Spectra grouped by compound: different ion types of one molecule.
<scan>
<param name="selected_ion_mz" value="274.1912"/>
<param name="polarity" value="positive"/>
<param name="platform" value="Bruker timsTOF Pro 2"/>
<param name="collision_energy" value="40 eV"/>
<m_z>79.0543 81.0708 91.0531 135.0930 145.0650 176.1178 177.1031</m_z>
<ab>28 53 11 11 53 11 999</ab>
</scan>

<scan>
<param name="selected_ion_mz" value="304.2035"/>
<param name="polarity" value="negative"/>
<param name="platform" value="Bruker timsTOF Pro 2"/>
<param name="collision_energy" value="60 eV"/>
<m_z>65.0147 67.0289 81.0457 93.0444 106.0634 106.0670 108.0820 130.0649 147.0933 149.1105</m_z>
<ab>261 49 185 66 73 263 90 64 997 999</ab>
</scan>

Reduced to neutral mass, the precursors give 305.2101 from 274.1912 as [M+H-CH3OH]+; 305.2108 from 304.2035 as [M-H]-.
FORMULA	C17H27N3O2
FRAGMENTS	from the [M-H]- precursor, 149.1105 C9H13N2-, 147.0933 C9H11N2-, 106.0670 C7H8N-, 81.0457 C4H5N2-, 65.0147 C3HN2-
SMILES	COC1CCC(NC(=O)c2cc(C3CCCCC3)n[nH]2)CC1
